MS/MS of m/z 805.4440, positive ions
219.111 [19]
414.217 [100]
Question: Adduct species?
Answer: [2M+Na]+
Question: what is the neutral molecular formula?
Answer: C21H30FN3O3
Question: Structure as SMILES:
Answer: CC1CCCCN1C(=O)CCNC(=O)N1CCCC1COc1ccc(F)cc1
Question: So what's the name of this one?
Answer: 2-[(4-fluorophenoxy)methyl]-N-[3-(2-methylpiperidin-1-yl)-3-oxopropyl]pyrrolidine-1-carboxamide
Question: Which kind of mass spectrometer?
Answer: Bruker timsTOF Pro 2
Question: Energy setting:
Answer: 60 eV
Question: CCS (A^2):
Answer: 276.0
